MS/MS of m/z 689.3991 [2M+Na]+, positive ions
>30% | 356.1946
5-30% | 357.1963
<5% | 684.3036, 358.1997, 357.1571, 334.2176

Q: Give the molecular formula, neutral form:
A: C18H27N3O3
Q: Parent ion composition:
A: C36H54N6NaO6+
Q: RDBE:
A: 7
Q: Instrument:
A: Bruker timsTOF Pro 2
Q: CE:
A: 20 eV
Q: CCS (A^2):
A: 262.5
